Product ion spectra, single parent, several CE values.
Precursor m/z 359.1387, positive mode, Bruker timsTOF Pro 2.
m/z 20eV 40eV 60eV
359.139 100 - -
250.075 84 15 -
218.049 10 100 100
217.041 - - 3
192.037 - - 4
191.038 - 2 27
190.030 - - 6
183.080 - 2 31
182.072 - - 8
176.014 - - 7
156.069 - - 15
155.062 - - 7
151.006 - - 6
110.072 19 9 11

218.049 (C11H9ClN3+) becomes the base peak at high energy, while 359.139 (C17H20ClN6O+) holds that role at low energy.
- Note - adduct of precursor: [M+H]+
- Which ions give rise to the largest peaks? 250.075 C12H13ClN3O+, 218.049 C11H9ClN3+, 191.038 C10H8ClN2+, 110.072 C5H8N3+
- State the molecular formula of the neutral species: C17H19ClN6O
- Candidate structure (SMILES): N1(c2ncc(Cl)c(C)c2C#N)CC(OC)CC1c1nnc2n1CCC2
